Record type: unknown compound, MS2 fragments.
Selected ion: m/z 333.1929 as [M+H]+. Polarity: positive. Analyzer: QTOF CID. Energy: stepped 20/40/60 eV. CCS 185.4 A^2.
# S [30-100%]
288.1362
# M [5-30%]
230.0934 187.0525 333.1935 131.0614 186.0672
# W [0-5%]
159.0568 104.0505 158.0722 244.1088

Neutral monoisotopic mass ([M+H]+): 333.1929 - 1.0073 = 332.1856 Da
25 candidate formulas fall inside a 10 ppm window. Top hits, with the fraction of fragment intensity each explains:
C10H24N10OS +0.3 ppm, 84%
C17H24N4O3 +2.4 ppm, 100%
C14H28ClF3N2O +4.2 ppm, 84%
C13H28F3N2O2P +4.7 ppm, 81%
C12H25ClN8O +4.9 ppm, 84%
Top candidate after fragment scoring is C17H24N4O3 at +2.4 ppm with RDBE 8.
Interpreting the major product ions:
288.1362 C15H18N3O3+, loss of dimethylamine or ethylamine (C2H7N)
230.0934 C12H12N3O2+, loss of C5H13NO
186.0672 C10H8N3O+, loss of C7H17NO2
159.0568 C9H7N2O+, loss of C8H18N2O2
131.0614 C8H7N2+, loss of C9H18N2O3
Structure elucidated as COCCN(CCN(C)C)C(=O)c1coc(-c2ccnc(C)c2)n1; its formula is C17H24N4O3.
